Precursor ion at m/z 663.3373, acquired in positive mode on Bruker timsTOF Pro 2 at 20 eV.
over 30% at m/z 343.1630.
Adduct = [2M+Na]+
Neutral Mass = 320.1736
Formula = C17H24N2O4
Fragments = 343.1630 C17H24N2NaO4+
Rdbe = 7
